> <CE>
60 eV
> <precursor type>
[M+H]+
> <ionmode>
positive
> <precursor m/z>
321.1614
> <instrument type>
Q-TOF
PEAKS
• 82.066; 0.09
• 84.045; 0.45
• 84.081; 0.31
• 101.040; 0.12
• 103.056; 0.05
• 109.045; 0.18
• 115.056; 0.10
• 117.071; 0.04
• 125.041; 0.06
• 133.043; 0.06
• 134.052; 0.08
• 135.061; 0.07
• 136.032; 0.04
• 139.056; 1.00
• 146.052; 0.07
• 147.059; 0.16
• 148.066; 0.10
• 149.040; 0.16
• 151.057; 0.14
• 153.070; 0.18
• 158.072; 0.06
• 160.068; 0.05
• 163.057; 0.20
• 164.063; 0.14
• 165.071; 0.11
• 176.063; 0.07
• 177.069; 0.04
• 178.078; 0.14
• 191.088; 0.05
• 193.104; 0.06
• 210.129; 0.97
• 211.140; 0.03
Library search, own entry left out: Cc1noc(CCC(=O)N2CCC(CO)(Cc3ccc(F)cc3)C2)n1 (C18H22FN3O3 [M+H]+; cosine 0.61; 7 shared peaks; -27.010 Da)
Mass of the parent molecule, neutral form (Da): 320.1536
Best-fit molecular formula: C17H21FN2O3
Molecular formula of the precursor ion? C17H22FN2O3+
Tentative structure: COc1cccc(C2CCN(C(=O)C3CNC(=O)C3)CC2)c1F
